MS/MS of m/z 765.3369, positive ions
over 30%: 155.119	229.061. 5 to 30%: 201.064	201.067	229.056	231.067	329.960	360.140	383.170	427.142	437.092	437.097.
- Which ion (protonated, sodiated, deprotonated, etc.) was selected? [2M+H]+
- Molecular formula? C20H22N4O4
- What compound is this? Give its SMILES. O=C(NCC(=O)N1CCCC1C(=O)NC1CC1)c1cnc2ccccc2c1O
- Instrument: Bruker timsTOF Pro 2
- Which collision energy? 40 eV
- CCS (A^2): 267.2
